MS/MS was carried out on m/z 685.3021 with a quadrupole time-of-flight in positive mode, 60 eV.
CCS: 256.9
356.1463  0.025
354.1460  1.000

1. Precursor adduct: [2M+Na]+
2. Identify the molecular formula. C14H25N3O4S
